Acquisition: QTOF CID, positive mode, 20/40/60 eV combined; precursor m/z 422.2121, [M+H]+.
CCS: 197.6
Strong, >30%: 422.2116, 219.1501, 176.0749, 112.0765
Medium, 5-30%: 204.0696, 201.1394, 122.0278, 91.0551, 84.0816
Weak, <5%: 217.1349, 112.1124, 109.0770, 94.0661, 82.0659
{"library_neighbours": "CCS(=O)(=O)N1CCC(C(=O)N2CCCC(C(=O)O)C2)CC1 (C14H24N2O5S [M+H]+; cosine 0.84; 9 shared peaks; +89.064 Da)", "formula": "C21H31N3O4S", "fragments": "219.1501 C13H19N2O+; 176.0749 C7H14NO2S+; 112.0765 C6H10NO+", "smiles": "CCS(=O)(=O)N1CCC(C(=O)N2CCC(C(=O)NCc3ccccc3)CC2)CC1", "name": "N-benzyl-1-[1-(ethanesulfonyl)piperidine-4-carbonyl]piperidine-4-carboxamide"}
